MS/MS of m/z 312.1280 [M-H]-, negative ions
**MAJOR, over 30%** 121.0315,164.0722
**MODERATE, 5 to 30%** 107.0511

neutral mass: 313.1348
formula: C15H23NO4S
groups: amide; sulfone; benzene ring
smiles: Cc1ccc(OCC(=O)NCCS(=O)(=O)C(C)(C)C)cc1
instrument: Bruker timsTOF Pro 2
collision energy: 20 eV
ccs: 175.5
